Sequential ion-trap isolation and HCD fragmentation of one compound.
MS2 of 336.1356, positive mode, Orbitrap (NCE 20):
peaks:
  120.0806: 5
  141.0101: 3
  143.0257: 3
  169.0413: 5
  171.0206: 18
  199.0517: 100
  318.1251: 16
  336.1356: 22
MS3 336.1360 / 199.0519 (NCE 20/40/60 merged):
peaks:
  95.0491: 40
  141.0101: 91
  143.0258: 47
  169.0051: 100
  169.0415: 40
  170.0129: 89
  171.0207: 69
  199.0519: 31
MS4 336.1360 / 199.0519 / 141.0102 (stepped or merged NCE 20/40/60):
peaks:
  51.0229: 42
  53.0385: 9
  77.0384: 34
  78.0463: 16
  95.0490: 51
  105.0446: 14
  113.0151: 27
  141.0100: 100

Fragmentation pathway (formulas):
C18H23ClNO3+, minus C8H11NO gives C10H12ClO2+, minus C3H6O gives C7H6ClO+
{"adduct": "[M+H]+", "formula": "C18H22ClNO3", "smiles": "CCOc1c(CNCC(O)c2ccccc2)cc(Cl)cc1OC"}
